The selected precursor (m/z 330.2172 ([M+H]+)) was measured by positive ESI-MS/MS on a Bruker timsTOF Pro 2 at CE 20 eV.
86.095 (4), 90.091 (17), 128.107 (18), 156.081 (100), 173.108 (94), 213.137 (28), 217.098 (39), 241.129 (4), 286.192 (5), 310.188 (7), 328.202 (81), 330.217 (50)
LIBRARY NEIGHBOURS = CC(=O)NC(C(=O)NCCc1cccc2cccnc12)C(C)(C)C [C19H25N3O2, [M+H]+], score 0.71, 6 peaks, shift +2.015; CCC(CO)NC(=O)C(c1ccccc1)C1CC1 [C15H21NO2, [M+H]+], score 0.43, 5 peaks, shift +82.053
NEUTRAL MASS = 329.2103
CANDIDATE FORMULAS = C16H31ClF3N (+0.6 ppm), C19H27N3O2 (-1.2 ppm), C14H28ClN7 (+1.4 ppm), C12H24FN9O (+3.5 ppm); 18 CHNOPSFCl formulas within 10 ppm
FORMULA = C19H27N3O2
FRAGMENTS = 286.192 C17H24N3O+; 217.098 C12H13N2O2+; 213.137 C14H17N2+; 173.108 C11H13N2+; 156.081 C11H10N+; 90.091 C4H12NO+; 86.095 C5H12N+
GROUPS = amide; alcohol; aniline nitrogen; nitrile; benzene ring
SMILES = CCC(CO)NC(=O)Cc1ccc(NC2CCCC(C#N)C2)cc1
